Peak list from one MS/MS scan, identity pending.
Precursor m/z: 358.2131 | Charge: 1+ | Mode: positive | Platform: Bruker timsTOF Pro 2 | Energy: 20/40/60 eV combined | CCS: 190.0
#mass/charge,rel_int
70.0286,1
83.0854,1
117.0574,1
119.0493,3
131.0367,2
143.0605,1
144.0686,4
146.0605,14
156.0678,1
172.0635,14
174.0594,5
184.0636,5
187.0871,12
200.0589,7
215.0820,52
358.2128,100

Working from [M+H]+: M = 358.2131 - 1.0073 = 357.2058 Da.
Tolerance 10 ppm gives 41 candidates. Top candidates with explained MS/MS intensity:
C11H29FN7O3P +1.3 ppm, 45%
C20H27N3O3 +1.6 ppm, 95%
C10H25F2N9O3 +2.7 ppm, 55%
C16H23N9O +9.1 ppm, 48%
Of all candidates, C20H27N3O3 explains the product ions best (+1.6 ppm, RDBE 9).
Peak-by-peak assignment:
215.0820 C12H11N2O2+, loss of C8H17NO
200.0589 C11H8N2O2+, loss of C9H20NO
187.0871 C11H11N2O+, loss of C9H17NO2
184.0636 C11H8N2O+, loss of C9H20NO2
172.0635 C10H8N2O+, loss of C10H20NO2
144.0686 C9H8N2+, loss of C11H20NO3
Substructure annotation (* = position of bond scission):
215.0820 *C(=O)c1cc(C)n(-c2ccc(OC)cc2)n1
187.0871 *c1cc(C)n(-c2ccc(OC)cc2)n1
184.0636 *C(=O)c1cc(C)n(-c2ccc(*)cc2)n1
Our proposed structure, n1c(C(=O)N2CCOC(C(C)(C)C)C2)cc(C)n1-c1ccc(OC)cc1, matches the formula C20H27N3O3.
